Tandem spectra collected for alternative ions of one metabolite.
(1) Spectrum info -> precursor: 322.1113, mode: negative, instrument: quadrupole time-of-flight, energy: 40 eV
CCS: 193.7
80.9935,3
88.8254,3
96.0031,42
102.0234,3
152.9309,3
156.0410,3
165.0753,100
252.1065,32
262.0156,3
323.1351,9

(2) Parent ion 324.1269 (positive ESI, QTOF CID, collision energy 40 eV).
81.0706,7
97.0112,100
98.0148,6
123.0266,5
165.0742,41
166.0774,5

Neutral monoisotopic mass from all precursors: 323.1186 from 322.1113 as [M-H]-; 323.1196 from 324.1269 as [M+H]+.
Best-fit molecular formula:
C16H21NO4S
Major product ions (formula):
from the [M+H]+ precursor, 165.0742 C10H13S+, 123.0266 C7H7S+, 97.0112 C5H5S+, 81.0706 C6H9+
Which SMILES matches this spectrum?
C(=O)(O)C1CN(C(=O)C2(c3cccs3)CCCCC2)CCO1
